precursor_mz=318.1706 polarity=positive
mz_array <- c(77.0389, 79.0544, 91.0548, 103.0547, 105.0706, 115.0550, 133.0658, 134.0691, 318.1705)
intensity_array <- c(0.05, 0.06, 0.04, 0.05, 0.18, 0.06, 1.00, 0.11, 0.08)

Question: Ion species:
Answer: [M+H]+
Question: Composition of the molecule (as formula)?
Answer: C18H23NO4
Question: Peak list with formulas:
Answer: 133.0658 C9H9O+; 115.0550 C9H7+; 105.0706 C8H9+
Question: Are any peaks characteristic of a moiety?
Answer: 91.0548 = benzyl/tropylium, 77.0389 = phenyl
Question: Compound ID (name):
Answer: 3-[1-(3,4-dihydro-1H-2-benzopyran-1-carbonyl)piperidin-2-yl]propanoic acid
Question: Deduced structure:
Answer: O=C(O)CCC1CCCCN1C(=O)C1OCCc2ccccc21
Question: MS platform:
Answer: Bruker timsTOF Pro 2
Question: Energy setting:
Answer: stepped 20/40/60 eV
Question: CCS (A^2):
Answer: 169.9
